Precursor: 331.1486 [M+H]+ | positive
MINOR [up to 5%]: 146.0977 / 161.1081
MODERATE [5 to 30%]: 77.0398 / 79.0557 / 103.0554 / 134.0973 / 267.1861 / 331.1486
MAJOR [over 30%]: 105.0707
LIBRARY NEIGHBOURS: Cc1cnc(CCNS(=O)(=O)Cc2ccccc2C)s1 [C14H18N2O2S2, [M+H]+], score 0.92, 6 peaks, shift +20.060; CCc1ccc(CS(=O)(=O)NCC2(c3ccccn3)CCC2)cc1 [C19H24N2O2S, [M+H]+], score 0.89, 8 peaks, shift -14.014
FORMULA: C18H22N2O2S
FRAGMENTS: 134.0973 C9H12N+, 105.0707 C8H9+, 103.0554 C8H7+, 79.0557 C6H7+, 77.0398 C6H5+
GROUPS: sulfonamide; benzene ring; pyridine
SMILES: Cc1ccccc1CS(=O)(=O)NCC1(c2ccccn2)CCC1
INSTRUMENT: Bruker timsTOF Pro 2
COLLISION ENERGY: stepped 20/40/60 eV
CCS: 174.1
